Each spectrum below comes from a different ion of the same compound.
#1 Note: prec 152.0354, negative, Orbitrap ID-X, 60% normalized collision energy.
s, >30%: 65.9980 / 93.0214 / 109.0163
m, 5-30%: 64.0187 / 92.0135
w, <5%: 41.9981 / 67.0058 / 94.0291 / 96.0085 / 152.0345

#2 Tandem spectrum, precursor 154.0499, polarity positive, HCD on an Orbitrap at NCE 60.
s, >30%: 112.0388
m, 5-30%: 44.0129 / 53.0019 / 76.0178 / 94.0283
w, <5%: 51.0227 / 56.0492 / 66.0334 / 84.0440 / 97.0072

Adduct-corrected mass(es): 153.0427 from 152.0354 as [M-H]-, 153.0426 from 154.0499 as [M+H]+.
Question: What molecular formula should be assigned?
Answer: C7H7NO3
Question: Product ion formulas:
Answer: from the [M-H]- precursor, 109.0163 C5H3NO2-; 93.0214 C5H3NO-; 92.0135 C5H2NO-; 64.0187 C4H2N-
Question: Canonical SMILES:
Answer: COC(=O)c1ccc(O)cn1
